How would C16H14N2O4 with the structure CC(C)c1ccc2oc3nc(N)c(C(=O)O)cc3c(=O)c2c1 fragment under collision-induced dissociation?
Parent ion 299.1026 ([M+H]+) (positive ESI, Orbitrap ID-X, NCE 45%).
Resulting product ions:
strong (>30%): 213.065 [C12H9N2O2+] 244.096 256.096 [C15H14NO3+] 257.055 [C13H9N2O4+] 281.092 [C16H13N2O3+]
medium (5-30%): 182.096 214.049 [C12H8NO3+] 223.062 [C14H9NO2+] 238.085 [C15H12NO2+] 239.045 [C13H7N2O3+] 253.097 [C15H13N2O2+] 299.102 [C16H15N2O4+]
